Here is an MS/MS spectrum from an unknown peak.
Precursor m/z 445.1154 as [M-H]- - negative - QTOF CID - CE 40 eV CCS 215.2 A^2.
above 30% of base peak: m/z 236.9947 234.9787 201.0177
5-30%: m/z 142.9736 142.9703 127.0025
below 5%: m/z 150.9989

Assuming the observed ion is [M-H]-, M is 445.1154 + 1.0073 = 446.1227 Da.
formula_candidates=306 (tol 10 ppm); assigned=C23H24ClFN2O2S; error=-1.0 ppm; rdbe=12
Top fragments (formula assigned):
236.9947 C12H7ClFS-, loss of C11H16N2O2
234.9787 C12H5ClFS-, loss of C11H18N2O2
201.0177 C12H6FS-, loss of C11H17ClN2O2
127.0025 C6H4FS-, loss of C17H19ClN2O2
Which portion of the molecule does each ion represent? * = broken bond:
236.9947 *c1c(F)cccc1Sc1ccc(Cl)cc1
234.9787 *c1c(F)cccc1Sc1ccc(Cl)cc1
201.0177 *c1ccc(Sc2cccc(F)c2*)cc1
127.0025 *Sc1cccc(F)c1*
So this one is 2-[(4-chlorophenyl)sulfanyl]-6-fluoro-N-[4-(2-oxopyrrolidin-1-yl)cyclohexyl]benzamide, C23H24ClFN2O2S, with SMILES O=C(NC1CCC(N2CCCC2=O)CC1)c1c(F)cccc1Sc1ccc(Cl)cc1.
